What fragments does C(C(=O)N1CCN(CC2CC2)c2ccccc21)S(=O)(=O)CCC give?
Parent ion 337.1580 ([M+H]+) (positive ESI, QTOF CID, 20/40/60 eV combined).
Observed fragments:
dominant [>30%] | 283.111 [C13H19N2O3S+] / 147.092 [C9H11N2+] / 176.095 [C10H12N2O+] / 230.142 [C14H18N2O+] / 188.131 [C12H16N2+] / 337.158 [C17H25N2O3S+] / 189.123 / 133.076 [C8H9N2+] / 134.084 [C8H10N2+] / 135.092 [C8H11N2+] / 295.111 [C14H19N2O3S+] / 175.087 [C10H11N2O+]
intermediate [5-30%] | 159.092 [C10H11N2+] / 187.123 [C12H15N2+] / 173.108 [C11H13N2+] / 119.062
CCS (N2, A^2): 174.7
